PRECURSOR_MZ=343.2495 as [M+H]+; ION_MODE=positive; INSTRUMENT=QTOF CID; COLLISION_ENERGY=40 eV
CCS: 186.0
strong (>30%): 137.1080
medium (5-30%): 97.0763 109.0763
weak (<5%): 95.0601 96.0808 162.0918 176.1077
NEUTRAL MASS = 342.2420
PRECURSOR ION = C20H31N4O+
FRAGMENTS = 137.1080 C8H13N2+; 109.0763 C6H9N2+; 97.0763 C5H9N2+
FORMULA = C20H30N4O
RDBE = 8
GROUPS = methoxy; secondary amine; aniline nitrogen; benzene ring; piperidine; pyrazole
SMILES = COc1cccc(N2CCC(NCc3cn(C)nc3C(C)C)CC2)c1
